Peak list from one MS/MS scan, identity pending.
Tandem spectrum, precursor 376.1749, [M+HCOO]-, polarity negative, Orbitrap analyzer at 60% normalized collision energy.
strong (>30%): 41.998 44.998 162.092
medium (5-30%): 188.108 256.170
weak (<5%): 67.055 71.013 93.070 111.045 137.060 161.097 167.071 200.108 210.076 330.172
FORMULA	C19H25NO4
SMILES	CC(C)c1ccccc1C(=O)NC1CCOC2(C1)CC(C(=O)O)C2
